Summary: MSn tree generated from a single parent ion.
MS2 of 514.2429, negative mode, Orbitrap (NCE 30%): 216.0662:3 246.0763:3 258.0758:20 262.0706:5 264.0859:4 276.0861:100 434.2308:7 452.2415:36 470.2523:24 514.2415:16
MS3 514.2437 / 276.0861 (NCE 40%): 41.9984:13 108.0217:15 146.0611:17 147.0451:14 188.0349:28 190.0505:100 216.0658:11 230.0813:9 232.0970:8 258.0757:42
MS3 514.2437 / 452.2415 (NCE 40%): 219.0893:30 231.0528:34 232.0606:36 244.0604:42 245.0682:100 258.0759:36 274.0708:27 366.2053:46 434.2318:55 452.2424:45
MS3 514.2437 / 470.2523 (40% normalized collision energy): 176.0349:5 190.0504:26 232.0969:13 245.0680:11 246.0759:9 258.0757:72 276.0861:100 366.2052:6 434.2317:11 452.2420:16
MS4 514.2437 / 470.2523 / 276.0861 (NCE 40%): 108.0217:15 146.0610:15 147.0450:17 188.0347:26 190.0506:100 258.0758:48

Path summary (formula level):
C28H36NO8-, minus C14H22O3 gives C14H14NO5-
C28H36NO8-, minus CO2 gives C27H36NO6-, minus C13H22O gives C14H14NO5-
1. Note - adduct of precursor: [M-H]-
2. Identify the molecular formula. C28H37NO8
3. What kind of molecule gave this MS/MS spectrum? Amino acids, peptides, and analogues
4. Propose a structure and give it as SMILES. CC(C)=CCCC(C)=CCCC1(C)Oc2c(c(O)cc3c2CN(C(CCC(=O)O)C(=O)O)C3=O)CC1O
